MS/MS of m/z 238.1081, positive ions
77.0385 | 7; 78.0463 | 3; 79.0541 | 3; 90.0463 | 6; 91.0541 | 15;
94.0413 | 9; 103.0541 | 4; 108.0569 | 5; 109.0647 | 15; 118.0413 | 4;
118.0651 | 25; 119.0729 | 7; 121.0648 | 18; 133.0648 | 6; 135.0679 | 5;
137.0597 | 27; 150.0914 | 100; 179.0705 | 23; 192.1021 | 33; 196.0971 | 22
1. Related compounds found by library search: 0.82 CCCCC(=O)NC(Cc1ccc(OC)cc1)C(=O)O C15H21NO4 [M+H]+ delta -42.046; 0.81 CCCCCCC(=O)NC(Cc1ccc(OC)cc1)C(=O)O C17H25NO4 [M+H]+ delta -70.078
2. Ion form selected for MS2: [M+H]+
3. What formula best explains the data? C12H15NO4
4. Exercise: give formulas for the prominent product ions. 196.0971 C10H14NO3+; 192.1021 C11H14NO2+; 179.0705 C10H11O3+; 150.0914 C9H12NO+; 137.0597 C8H9O2+; 121.0648 C8H9O+; 118.0651 C8H8N+; 91.0541 C7H7+
5. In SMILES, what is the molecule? COc1ccc(CC(NC(C)=O)C(=O)O)cc1
6. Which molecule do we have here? 2-acetamido-3-(4-methoxyphenyl)propanoic Acid
7. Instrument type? Orbitrap ID-X, MSn scans merged into one pseudo-MS2
8. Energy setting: stepped or merged NCE 15/20/40/60
